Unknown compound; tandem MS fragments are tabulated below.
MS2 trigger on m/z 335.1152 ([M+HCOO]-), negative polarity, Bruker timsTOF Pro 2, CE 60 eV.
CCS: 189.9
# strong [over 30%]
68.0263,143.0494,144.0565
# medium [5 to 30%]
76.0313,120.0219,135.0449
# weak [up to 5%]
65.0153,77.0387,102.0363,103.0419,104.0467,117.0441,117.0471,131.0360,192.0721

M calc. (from [M+HCOO]-): 335.1152 - 44.9982 = 290.1170 Da
Accurate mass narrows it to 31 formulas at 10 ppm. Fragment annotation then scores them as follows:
C14H15FN4O2 -3.1 ppm, 100%
C12H14F4N4 +5.3 ppm, 100%
C10H11FN10 +6.1 ppm, 100%
Fragment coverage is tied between C14H15FN4O2 and C12H14F4N4; the assignment is C14H15FN4O2 (-3.1 ppm, RDBE 9).
Explaining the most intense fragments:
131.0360 C6H3N4-, loss of C9H13FO4
68.0263 C2H2N3-, loss of C13H14FNO4
Q: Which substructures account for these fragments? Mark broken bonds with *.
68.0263 *n1ccnn1
Hence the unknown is O=C(c1ccc(O)cc1F)N1CCC(n2ccnn2)CC1, corresponding to C14H15FN4O2.
